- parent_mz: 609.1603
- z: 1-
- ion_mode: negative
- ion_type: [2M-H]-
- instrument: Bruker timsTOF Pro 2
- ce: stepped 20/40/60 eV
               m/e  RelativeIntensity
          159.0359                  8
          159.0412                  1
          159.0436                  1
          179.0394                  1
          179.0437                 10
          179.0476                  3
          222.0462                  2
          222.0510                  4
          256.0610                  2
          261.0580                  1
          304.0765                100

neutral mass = 305.0837
formula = C12H9F2N7O
fragments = 304.0765 C12H8F2N7O-, 159.0359 C9H4FN2-
smiles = n1(-c2c(F)cccc2F)ccc(C(=O)NCc2nnn[nH]2)n1
name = 1-(2,6-difluorophenyl)-N-[(1H-1,2,3,4-tetrazol-5-yl)methyl]-1H-pyrazole-3-carboxamide
